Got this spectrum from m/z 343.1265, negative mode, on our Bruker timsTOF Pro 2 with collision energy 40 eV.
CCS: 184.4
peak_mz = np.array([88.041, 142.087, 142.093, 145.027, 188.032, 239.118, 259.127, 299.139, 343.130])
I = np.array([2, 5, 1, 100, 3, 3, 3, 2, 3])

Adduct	[M-H]-
Candidate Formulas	C10H21FN4O8 (-1.6 ppm), C16H19F3N2O3 (-2.9 ppm), C12H29N2O3PS2 (-5.7 ppm); 68 CHNOPSFCl formulas within 10 ppm
Formula	C16H19F3N2O3
Fragments	145.027 C7H4F3-; 142.087 C7H12NO2-
Groups	carboxylic acid, amide, tertiary amine, benzene ring, piperidine, trifluoromethyl
Smiles	C1CC(N(C)CC(=O)O)CCN1C(=O)c1cccc(C(F)(F)F)c1
Name	2-[methyl({1-[3-(trifluoromethyl)benzoyl]piperidin-4-yl})amino]acetic acid
